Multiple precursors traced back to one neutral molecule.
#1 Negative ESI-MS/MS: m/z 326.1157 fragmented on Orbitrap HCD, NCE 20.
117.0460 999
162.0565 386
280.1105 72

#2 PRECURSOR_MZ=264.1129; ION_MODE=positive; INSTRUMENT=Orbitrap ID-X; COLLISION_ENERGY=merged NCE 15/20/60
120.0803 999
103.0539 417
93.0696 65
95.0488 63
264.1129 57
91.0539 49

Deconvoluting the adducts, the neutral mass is 281.1175 from 326.1157 as [M+HCOO]-, 281.1162 from 264.1129 as [M+H-H2O]+.
Question: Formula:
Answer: C16H15N3O2
Question: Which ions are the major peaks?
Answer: from the [M+H-H2O]+ precursor, 120.0803 C8H10N+, 103.0539 C8H7+, 93.0696 C7H9+, 91.0539 C7H7+
Question: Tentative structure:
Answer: N#Cc1ccc(NC(=O)NCC(O)c2ccccc2)cc1
